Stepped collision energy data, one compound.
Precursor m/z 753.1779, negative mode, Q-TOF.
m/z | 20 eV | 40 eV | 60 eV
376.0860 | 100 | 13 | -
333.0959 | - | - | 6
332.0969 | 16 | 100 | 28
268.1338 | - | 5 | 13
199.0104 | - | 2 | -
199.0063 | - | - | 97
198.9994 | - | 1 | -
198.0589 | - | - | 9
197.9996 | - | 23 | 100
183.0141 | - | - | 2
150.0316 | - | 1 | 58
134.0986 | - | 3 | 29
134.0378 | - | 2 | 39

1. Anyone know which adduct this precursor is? [2M-H]-
2. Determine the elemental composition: C18H19NO6S
3. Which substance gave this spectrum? 7-[(3,5-dimethylphenyl)(methyl)sulfamoyl]-2,3-dihydro-1,4-benzodioxine-5-carboxylic acid
4. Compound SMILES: Cc1cc(C)cc(N(C)S(=O)(=O)c2cc3c(c(C(=O)O)c2)OCCO3)c1
